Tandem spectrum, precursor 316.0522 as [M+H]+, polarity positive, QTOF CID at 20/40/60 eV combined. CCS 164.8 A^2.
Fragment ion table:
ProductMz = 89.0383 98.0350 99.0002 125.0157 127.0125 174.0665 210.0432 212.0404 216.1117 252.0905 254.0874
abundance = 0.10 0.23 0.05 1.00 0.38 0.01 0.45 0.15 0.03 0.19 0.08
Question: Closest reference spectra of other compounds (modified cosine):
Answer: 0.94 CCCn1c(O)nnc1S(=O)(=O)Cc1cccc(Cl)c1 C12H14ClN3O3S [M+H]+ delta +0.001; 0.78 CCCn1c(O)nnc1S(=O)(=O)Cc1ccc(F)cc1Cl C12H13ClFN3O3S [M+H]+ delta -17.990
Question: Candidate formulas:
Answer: C12H14ClN3O3S (+1.5 ppm), C7H14ClF4N3O2S (+5.7 ppm), C9H14FNO8S (+8.0 ppm), C13H4F3N7 (-9.9 ppm); 69 CHNOPSFCl formulas within 10 ppm
Question: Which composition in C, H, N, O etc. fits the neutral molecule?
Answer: C12H14ClN3O3S
Question: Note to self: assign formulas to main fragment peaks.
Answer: 125.0157 C7H6Cl+; 98.0350 C3H4N3O+; 89.0383 C7H5+
Question: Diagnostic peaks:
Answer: 125.0157 = chlorobenzyl
Question: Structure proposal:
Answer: CCCn1c(O)nnc1S(=O)(=O)Cc1ccc(Cl)cc1
